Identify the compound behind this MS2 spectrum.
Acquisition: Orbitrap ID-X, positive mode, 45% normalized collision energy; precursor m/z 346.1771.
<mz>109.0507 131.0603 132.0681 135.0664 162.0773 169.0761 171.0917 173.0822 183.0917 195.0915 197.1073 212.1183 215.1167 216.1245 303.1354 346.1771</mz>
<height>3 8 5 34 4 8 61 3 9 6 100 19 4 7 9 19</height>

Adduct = [M+H]+
Formula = C19H19N7
Groups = pyridine; piperidine
Smiles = Cc1nnc2c(N3CCC(c4ccc5cccnc5n4)CC3)nccn12
